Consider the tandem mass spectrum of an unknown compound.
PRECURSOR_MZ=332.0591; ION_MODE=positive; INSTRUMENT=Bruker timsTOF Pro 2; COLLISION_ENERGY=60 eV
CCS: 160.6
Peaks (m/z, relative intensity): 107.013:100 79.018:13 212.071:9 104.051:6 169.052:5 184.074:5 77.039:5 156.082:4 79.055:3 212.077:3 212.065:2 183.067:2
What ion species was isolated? [M+H-H2O]+. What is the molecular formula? C16H15NO6S. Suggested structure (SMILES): CN(c1ccccc1C(=O)O)S(=O)(=O)c1cccc2c1OCCO2. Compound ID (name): 2-(N-methyl-2,3-dihydro-1,4-benzodioxine-5-sulfonamido)benzoic acid.
